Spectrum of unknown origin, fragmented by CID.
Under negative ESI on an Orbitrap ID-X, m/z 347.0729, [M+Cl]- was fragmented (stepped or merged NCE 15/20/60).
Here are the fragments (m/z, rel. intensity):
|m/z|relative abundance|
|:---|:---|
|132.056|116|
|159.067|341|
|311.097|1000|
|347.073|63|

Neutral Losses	ClH (hydrogen chloride) to 311.097
Formula	C16H16N4OS
Smiles	n1cccc2c(NCC(O)c3ccc(SC)cc3)ncnc12
